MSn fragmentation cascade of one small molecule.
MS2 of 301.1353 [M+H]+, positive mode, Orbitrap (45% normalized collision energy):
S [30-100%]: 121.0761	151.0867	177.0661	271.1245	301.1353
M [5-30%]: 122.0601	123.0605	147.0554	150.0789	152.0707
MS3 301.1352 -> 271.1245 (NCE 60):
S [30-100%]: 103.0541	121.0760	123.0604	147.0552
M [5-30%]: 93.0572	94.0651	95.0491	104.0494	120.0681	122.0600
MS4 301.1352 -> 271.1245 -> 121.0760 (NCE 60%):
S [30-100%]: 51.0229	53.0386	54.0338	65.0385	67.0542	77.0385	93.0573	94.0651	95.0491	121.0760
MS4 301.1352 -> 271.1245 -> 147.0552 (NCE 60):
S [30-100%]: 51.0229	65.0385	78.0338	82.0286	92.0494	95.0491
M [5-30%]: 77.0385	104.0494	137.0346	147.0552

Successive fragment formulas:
C17H18FN2O2+ -(CH2O)-> C16H16FN2O+ -(C9H7FO)-> C7H9N2+
C17H18FN2O2+ -(CH2O)-> C16H16FN2O+ -(C8H9F)-> C8H7N2O+
Neutral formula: C17H17FN2O2. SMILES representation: CC(C(=O)Nc1cnc2c(c1)COCC2)c1cccc(F)c1.
